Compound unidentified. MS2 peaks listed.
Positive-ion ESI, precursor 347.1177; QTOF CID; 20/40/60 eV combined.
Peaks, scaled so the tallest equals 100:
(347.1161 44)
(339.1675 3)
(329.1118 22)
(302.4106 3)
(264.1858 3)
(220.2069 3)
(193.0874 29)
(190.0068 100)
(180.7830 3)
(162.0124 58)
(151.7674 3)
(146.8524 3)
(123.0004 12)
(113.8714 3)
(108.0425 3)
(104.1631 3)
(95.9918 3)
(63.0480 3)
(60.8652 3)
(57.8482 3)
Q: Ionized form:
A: [M+H]+
Q: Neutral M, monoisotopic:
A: 346.1100
Q: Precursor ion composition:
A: C16H19N4O3S+
Q: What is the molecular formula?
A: C16H18N4O3S
Q: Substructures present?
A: carboxylic acid; amide; piperidine; thiazole; pyrimidine
Q: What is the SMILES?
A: C1CCN(C(=O)c2csc(-c3ncccn3)n2)CC1CCC(=O)O
